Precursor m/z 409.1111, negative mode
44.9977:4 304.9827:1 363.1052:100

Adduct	[M+HCOO]-
Neutral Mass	364.1125
Candidate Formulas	C20H22F2S2 (-0.6 ppm), C17H21ClN4OS (+1.2 ppm), C16H19F3O6 (-1.3 ppm), C20H14F2N4O (-1.8 ppm), C16H23Cl2FN2O2 (+2.3 ppm); 58 CHNOPSFCl formulas within 5 ppm
Formula	C17H21ClN4OS
Neutral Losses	CH2O2 (formic acid from the adduct) to 363.1052
Smiles	s1cc(CN2CCCN(C(=O)Nc3cccc(Cl)c3)CC2)nc1C
Instrument	Orbitrap ID-X
Collision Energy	20% (normalized)
